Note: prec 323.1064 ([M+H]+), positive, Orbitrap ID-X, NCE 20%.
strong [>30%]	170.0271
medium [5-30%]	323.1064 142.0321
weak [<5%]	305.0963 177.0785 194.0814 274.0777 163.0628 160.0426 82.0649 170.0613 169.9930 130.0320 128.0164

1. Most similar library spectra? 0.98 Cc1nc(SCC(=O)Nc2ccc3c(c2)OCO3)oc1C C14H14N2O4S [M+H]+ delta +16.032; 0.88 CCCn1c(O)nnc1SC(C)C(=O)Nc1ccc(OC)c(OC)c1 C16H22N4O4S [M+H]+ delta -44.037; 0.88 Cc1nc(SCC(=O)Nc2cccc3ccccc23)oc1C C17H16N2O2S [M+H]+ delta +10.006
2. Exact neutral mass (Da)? 322.0987
3. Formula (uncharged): C15H18N2O4S
4. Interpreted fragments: 305.0963 C15H17N2O3S+; 170.0271 C7H8NO2S+; 142.0321 C6H8NOS+
5. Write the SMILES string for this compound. COc1ccc(NC(=O)CSc2nc(C)c(C)o2)cc1OC
6. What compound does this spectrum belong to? N-(3,4-dimethoxyphenyl)-2-[(4,5-dimethyl-1,3-oxazol-2-yl)sulfanyl]acetamide
